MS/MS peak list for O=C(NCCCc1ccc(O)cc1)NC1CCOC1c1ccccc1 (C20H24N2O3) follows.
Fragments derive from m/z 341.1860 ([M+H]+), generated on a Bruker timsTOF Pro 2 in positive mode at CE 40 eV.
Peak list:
91.055|62,105.034|9,105.071|9,107.050|13,115.055|9,117.071|38,119.086|8,120.081|10,128.063|13,129.071|85,133.066|9,134.097|86,146.097|100,147.081|22,164.108|75
